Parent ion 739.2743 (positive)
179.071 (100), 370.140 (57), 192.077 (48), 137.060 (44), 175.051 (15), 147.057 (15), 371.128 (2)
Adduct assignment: [2M+H]+. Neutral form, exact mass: 369.1325. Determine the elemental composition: C19H19N3O5. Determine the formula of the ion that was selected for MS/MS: C38H39N6O10+. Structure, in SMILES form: COc1ccc(C(CC(=O)O)NC(=O)Cn2c(=O)[nH]c3ccccc32)cc1. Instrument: Bruker timsTOF Pro 2. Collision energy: stepped 20/40/60 eV. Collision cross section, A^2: 269.8.
